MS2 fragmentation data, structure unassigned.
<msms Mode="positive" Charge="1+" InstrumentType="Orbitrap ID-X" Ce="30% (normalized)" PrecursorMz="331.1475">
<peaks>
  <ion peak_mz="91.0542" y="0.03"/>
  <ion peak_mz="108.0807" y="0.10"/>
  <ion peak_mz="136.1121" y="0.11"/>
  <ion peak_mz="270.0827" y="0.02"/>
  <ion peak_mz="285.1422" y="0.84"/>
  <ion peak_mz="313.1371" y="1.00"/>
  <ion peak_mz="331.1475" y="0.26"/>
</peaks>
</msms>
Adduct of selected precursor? [M+H]+. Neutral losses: H2O (water) to 313.1371, CH2O2 (formic acid (or H2O + CO)) to 285.1422. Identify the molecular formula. C18H22N2O2S. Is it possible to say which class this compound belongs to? Benzene and substituted derivatives / Aniline and substituted anilines. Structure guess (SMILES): CCCC1CC(C)(c2csc(Nc3ccc(C)cc3)n2)OC1=O. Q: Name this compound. 5-Methyl-3-propyl-5-(2-p-tolylamino-thiazol-4-yl)-dihydro-furan-2-one.
